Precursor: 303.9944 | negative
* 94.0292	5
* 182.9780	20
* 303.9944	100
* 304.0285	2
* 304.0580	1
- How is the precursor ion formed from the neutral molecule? [M-H]-
- Exact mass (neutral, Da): 305.0026
- Possible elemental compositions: C7H8F4N3O2PS (+1.9 ppm), C13H8ClN3O2S (-2.9 ppm), C10H8FNO7S (+3.7 ppm), C12H5FN3O4P (+4.9 ppm); 32 CHNOPSFCl formulas within 5 ppm
- Anyone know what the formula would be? C13H8ClN3O2S
- Identify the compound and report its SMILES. O=C(Nc1nc2c(Cl)cccc2s1)c1ccc[nH]c1=O
- Which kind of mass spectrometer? Orbitrap ID-X
- CE: 20% (normalized)
